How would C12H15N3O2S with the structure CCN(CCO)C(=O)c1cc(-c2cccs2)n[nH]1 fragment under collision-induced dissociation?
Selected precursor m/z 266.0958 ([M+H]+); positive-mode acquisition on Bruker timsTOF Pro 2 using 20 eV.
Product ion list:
strong (>30%): 177.012 [C8H5N2OS+] 266.096 [C12H16N3O2S+]
medium (5-30%): 72.081 [C4H10N+] 90.092 [C4H12NO+] 221.038 [C10H9N2O2S+] 248.086 [C12H14N3OS+]
